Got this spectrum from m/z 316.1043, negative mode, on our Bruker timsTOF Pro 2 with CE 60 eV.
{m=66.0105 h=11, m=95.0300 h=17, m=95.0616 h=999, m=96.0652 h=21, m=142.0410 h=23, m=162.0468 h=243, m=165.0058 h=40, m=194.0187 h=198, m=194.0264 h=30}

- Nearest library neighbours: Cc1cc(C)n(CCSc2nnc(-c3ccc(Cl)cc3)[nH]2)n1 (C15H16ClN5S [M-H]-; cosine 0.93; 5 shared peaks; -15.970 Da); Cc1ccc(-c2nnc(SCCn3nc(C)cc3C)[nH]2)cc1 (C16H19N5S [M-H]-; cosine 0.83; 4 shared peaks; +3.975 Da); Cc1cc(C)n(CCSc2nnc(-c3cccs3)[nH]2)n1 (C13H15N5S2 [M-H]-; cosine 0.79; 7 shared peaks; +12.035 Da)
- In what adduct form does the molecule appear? [M-H]-
- Which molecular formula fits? C15H16FN5S
- Which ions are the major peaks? 194.0187 C8H5FN3S-, 162.0468 C8H5FN3-, 95.0616 C5H7N2-
- Enter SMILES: Cc1cc(C)n(CCSc2nnc(-c3ccccc3F)[nH]2)n1
